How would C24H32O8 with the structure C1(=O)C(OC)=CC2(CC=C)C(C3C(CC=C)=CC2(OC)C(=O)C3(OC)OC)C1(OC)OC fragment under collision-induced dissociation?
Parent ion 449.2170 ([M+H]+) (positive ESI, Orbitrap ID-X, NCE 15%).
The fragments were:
[193.0857,55] C11H13O3+,[285.1121,89] C17H17O4+,[321.1124,48] C20H17O4+,[325.1436,50] C20H21O4+,[353.1381,100] C21H21O5+,[367.1538,65] C22H23O5+,[385.1644,97] C22H25O6+,[399.1807,70] C23H27O6+
